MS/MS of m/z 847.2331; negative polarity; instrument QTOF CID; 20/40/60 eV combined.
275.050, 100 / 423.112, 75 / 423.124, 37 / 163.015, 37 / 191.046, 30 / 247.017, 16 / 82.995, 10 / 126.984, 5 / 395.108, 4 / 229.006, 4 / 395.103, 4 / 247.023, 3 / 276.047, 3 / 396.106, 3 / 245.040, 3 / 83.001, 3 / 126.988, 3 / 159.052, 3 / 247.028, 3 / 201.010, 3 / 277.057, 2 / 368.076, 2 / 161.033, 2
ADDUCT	[2M-H]-
FORMULA	C21H20N4O4S
GROUPS	amide, benzene ring, thiophene, alkyne
SMILES	C#CCCC1(CCC(=O)Nc2cc3c(cc2NC(=O)c2cccs2)OCCO3)N=N1
